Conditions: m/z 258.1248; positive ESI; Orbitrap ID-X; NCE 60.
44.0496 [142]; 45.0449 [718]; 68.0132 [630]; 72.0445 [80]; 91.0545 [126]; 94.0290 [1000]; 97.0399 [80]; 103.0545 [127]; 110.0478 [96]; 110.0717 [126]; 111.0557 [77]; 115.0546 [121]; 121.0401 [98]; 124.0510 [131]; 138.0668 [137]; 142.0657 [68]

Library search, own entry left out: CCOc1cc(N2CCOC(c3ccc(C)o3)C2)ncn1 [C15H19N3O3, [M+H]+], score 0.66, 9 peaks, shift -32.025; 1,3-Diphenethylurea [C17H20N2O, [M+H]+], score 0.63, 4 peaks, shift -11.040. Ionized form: [M+H]+. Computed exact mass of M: 257.1164. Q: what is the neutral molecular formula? C14H15N3O2. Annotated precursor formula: C14H16N3O2+. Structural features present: benzene ring; morpholine; pyrimidine. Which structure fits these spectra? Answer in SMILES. O=c1cc(N2CCOC(c3ccccc3)C2)nc[nH]1.
